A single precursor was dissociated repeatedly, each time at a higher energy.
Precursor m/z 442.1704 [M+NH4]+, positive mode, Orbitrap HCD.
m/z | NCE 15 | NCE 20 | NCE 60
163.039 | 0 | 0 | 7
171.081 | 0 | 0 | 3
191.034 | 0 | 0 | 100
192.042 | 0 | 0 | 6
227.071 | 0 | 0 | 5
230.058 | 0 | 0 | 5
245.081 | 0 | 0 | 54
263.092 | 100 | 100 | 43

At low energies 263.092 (C14H15O5+) dominates the spectrum; 191.034 (C10H7O4+) does so at high energies.
1. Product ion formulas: 263.092 C14H15O5+; 245.081 C14H13O4+; 191.034 C10H7O4+
2. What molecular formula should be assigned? C20H24O10
3. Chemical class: Coumarins and derivatives / Coumarin glycosides
4. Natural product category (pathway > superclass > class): Shikimates and Phenylpropanoids > Coumarins
5. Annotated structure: C1c2cc3ccc(=O)oc3c(OC3OC(CO)C(O)C(O)C3O)c2OC1C(C)(C)O
6. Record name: Rutarin
7. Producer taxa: Atalantia racemosa
